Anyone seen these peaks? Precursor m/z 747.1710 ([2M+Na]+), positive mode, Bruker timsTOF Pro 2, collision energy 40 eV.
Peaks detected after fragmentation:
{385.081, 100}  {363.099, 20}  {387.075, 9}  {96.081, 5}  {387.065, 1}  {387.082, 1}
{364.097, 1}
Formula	C15H17F3N2O3S
Rdbe	7
Name	4-[cyclopropyl(prop-2-en-1-yl)sulfamoyl]-N-(2,2,2-trifluoroethyl)benzamide
Smiles	C=CCN(C1CC1)S(=O)(=O)c1ccc(C(=O)NCC(F)(F)F)cc1
